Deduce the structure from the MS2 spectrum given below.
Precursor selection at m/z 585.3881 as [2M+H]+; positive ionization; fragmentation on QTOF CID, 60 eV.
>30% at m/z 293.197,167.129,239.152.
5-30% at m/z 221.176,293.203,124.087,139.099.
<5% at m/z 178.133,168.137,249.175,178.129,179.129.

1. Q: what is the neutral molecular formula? C15H24N4O2
2. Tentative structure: CC(OCC1CC1)C(=O)N1CCn2c(nnc2C(C)C)C1
